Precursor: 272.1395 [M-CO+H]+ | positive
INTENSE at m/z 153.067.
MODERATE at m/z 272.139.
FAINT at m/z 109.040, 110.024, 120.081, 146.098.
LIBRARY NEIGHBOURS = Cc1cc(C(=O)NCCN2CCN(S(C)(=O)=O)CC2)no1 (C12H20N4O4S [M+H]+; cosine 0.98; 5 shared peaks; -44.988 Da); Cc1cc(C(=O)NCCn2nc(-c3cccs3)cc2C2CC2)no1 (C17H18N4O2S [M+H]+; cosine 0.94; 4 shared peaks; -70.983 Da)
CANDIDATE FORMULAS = C16H17N3O3 (+0.5 ppm), C13H18FN3O4 (-3.3 ppm), C14H16F3N3O (+8.7 ppm); 31 CHNOPSFCl formulas within 10 ppm
FORMULA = C16H17N3O3
FRAGMENTS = 153.067 C7H9N2O2+, 110.024 C5H4NO2+, 109.040 C5H5N2O+
GROUPS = amide; lactam; benzene ring; piperazine
SMILES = Cc1ccccc1C1C(=O)NCCN1C(=O)c1ncoc1C
NAME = 4-(5-methyl-1,3-oxazole-4-carbonyl)-3-(2-methylphenyl)piperazin-2-one
INSTRUMENT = Bruker timsTOF Pro 2
COLLISION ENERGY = 20 eV
CCS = 162.8
